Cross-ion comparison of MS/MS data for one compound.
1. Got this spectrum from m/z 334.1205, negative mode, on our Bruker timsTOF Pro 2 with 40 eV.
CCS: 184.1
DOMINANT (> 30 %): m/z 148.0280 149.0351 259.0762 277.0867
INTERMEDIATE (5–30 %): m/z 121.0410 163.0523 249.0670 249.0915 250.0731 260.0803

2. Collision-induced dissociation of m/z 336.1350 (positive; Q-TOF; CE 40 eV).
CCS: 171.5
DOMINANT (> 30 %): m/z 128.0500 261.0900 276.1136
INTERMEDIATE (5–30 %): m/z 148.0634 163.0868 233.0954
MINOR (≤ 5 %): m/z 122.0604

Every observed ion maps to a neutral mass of 335.1278 from 334.1205 as [M-H]-, 335.1277 from 336.1350 as [M+H]+.
formula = C19H17N3O3
fragments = from the [M-H]- precursor, 163.0523 C8H7N2O2-
name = N-(2-acetamido-5-methoxyphenyl)isoquinoline-1-carboxamide
smiles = COc1ccc(NC(C)=O)c(NC(=O)c2nccc3ccccc23)c1
